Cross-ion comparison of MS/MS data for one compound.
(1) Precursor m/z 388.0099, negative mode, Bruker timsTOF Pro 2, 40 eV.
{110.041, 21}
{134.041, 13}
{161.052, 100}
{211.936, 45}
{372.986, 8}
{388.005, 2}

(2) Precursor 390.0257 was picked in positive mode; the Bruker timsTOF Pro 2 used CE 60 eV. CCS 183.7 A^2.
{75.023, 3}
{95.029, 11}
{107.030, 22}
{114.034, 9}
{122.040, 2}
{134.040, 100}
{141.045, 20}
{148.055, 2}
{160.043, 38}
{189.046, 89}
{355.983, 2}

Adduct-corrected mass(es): 389.0172 from 388.0099 as [M-H]-, 389.0184 from 390.0257 as [M+H]+.
So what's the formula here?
C17H13BrFN3O2
Top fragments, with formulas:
from the [M+H]+ precursor, 189.046 C10H6FN2O+; 160.043 C9H5FN2+; 141.045 C9H5N2+; 114.034 C8H4N+; 95.029 C6H4F+
SMILES:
COc1ccc(Br)cc1NC(=O)c1ccn(-c2ccc(F)cc2)n1
